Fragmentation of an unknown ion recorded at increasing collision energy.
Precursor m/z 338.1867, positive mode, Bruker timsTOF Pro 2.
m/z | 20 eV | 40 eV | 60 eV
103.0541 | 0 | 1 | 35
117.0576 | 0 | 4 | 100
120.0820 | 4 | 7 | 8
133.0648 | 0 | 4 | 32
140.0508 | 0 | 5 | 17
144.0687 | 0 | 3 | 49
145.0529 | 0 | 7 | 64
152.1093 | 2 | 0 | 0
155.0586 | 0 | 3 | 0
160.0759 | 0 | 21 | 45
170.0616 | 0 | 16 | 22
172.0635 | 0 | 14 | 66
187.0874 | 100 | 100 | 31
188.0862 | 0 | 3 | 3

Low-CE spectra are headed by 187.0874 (C11H11N2O+); high-CE spectra are headed by 117.0576 (C8H7N+).
Anyone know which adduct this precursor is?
[M+H]+
What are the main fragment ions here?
187.0874 C11H11N2O+, 172.0635 C10H8N2O+, 170.0616 C11H8NO+, 144.0687 C9H8N2+, 140.0508 C10H6N+, 133.0648 C9H9O+, 117.0576 C8H7N+, 103.0541 C8H7+
Molecular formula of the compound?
C20H23N3O2
Annotation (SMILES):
O(C)C(CNCc1c[nH]nc1-c1ccc(OC)cc1)c1ccccc1
What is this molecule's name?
(2-methoxy-2-phenylethyl)({[3-(4-methoxyphenyl)-1H-pyrazol-4-yl]methyl})amine
